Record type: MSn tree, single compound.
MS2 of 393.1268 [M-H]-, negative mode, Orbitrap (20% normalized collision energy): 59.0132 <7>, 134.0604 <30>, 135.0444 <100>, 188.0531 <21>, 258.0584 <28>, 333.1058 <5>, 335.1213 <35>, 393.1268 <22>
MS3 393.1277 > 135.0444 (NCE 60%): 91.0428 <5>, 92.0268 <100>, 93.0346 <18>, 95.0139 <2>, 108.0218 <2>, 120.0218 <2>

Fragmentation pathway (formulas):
C22H21N2O3S- -(C14H14N2OS)-> C8H7O2-
{"formula": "C22H22N2O3S", "smiles": "c1(-c2nc(C)c(CNC(=O)COc3ccc(C(C)=O)cc3)s2)ccccc1C"}
